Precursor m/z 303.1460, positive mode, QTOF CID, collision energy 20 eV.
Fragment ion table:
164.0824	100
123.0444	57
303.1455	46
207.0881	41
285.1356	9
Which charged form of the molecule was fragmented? [M+H]+
What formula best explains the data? C15H18N4O3
Report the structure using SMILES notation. CCc1ccc(C(=O)NC2CCN(c3cnn(C)c3)C2=O)o1
Compound: 5-ethyl-N-[1-(1-methyl-1H-pyrazol-4-yl)-2-oxopyrrolidin-3-yl]furan-2-carboxamide
